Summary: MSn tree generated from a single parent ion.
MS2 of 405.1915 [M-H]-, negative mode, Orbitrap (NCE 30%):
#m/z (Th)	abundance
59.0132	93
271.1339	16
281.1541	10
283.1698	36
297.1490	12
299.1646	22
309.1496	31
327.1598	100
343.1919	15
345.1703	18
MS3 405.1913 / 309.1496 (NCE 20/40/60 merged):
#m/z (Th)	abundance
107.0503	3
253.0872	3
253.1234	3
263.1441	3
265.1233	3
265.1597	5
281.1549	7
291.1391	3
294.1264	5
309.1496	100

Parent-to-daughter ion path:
C22H29O7-, minus C2H8O4 gives C20H21O3-
1. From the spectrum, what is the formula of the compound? C22H30O7
2. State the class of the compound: Prenol lipids
3. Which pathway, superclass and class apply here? Terpenoids / Diterpenoids
4. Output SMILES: C=C1C(=O)C23C(O)C1CCC2C12COC3(O)C(O)C1C(C)(C)CCC2OC(C)=O
5. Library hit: Lasiokaurin
